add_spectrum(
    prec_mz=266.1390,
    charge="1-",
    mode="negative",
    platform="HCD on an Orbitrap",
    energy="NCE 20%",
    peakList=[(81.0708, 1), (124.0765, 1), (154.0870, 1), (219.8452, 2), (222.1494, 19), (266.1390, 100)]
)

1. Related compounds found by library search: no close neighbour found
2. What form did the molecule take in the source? [M-H]-
3. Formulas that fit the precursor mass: C8H22N5O3P (+0.9 ppm), C15H22FNS (+2.2 ppm), C14H21NO4 (-2.9 ppm); 6 CHNOPSFCl formulas within 5 ppm
4. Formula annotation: C14H21NO4
5. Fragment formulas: 222.1494 C13H20NO2-
6. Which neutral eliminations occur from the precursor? CO2 (carbon dioxide) to 222.1494
7. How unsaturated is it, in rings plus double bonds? 5
8. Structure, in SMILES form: O=C(O)C1CCCN(C(=O)C2CC23CCOCC3)C1
